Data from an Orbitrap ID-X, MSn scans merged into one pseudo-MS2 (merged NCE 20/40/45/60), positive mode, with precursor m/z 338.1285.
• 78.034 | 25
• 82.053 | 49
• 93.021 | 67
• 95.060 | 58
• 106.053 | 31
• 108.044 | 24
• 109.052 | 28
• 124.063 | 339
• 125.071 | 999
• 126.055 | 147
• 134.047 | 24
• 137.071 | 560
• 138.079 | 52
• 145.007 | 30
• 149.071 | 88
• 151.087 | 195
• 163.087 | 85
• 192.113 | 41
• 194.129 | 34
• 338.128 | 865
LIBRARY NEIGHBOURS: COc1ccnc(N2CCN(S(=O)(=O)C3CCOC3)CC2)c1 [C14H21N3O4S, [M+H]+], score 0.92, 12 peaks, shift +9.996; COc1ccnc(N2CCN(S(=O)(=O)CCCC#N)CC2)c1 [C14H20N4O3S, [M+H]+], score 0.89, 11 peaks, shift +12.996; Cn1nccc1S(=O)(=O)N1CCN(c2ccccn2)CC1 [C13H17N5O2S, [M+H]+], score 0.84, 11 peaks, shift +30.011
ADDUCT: [M+H]+
FORMULA: C14H19N5O3S
FRAGMENTS: 151.087 C8H11N2O+, 149.071 C8H9N2O+, 137.071 C7H9N2O+, 125.071 C6H9N2O+, 124.063 C6H8N2O+
GROUPS: methoxy, sulfonamide, pyridine, piperazine, pyrazole
SMILES: COc1ccnc(N2CCN(S(=O)(=O)c3cn[nH]c3C)CC2)c1
